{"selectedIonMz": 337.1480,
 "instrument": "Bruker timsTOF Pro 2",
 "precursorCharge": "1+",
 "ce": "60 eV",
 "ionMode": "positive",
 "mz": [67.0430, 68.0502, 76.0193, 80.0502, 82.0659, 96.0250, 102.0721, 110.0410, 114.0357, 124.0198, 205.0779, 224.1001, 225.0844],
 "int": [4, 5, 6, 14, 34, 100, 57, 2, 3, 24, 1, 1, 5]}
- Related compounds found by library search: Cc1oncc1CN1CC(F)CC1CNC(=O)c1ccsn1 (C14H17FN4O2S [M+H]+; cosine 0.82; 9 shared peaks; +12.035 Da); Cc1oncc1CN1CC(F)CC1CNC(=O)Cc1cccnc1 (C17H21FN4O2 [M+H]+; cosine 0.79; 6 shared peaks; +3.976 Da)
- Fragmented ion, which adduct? [M+H]+
- Empirical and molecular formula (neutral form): C16H18F2N4O2
- If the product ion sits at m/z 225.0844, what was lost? C5H8N2O
- Structure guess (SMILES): c1cc(F)cnc1C(=O)NCC1CC(F)CN1Cc1cnoc1C
